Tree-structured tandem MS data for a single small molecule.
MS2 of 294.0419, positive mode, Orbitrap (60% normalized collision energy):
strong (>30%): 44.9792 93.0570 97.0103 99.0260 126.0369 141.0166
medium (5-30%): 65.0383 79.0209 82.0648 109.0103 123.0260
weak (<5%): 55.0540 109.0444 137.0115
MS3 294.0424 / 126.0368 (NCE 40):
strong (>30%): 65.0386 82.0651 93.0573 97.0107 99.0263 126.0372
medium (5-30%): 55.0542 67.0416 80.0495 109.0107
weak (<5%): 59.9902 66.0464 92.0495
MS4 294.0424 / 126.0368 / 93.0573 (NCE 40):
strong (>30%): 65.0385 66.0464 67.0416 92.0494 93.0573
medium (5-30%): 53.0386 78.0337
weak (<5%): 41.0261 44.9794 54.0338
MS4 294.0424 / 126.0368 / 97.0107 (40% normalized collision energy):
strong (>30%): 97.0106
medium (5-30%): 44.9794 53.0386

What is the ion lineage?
C14H13FNOS2+, minus C8H5FOS gives C6H8NS+, minus HS gives C6H7N+
C14H13FNOS2+, minus C8H5FOS gives C6H8NS+, minus CH3N gives C5H5S+
Which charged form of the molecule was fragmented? [M+H-H2O]+. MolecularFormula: C14H14FNO2S2. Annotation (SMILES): OC(CNC(=O)CSc1ccc(F)cc1)c1ccsc1.
